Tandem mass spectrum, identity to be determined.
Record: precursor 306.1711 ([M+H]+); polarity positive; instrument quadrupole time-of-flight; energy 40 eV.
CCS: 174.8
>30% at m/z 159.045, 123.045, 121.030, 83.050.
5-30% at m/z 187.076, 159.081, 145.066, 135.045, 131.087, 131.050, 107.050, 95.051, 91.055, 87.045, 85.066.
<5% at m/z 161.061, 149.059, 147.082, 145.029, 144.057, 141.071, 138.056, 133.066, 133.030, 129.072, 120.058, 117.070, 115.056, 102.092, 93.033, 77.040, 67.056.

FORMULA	C17H23NO4
SMILES	O=C(NC1CCOCC1)c1ccccc1OCC1CCCO1
